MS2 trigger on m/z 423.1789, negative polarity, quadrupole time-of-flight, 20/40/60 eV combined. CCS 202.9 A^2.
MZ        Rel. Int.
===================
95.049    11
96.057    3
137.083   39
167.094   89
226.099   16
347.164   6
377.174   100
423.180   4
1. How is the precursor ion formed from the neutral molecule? [M+HCOO]-
2. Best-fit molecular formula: C20H22N6O2
3. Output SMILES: O=C(NCc1ccc(-c2ccncc2)cc1)NCc1nnc2n1CCOCC2
